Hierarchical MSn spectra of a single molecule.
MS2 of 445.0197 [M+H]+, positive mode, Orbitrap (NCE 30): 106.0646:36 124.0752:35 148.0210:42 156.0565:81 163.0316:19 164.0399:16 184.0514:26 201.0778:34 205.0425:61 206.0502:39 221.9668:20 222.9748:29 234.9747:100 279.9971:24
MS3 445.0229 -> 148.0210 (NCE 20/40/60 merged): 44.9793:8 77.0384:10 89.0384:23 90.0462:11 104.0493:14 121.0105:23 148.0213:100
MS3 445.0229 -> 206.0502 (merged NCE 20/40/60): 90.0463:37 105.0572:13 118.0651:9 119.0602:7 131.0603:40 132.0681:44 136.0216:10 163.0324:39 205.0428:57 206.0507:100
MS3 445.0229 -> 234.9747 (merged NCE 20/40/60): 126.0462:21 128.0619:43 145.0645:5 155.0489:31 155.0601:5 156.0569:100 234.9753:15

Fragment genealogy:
C20H18BrN2O3S+ -(C12H12BrNO3)-> C8H6NS+
C20H18BrN2O3S+ -(C10H8BrO2)-> C10H10N2OS+
Proposed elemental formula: C20H17BrN2O3S. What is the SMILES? O=C(COc1ccc2ccccc2c1Br)NC(=S)Nc1cccc(CO)c1.
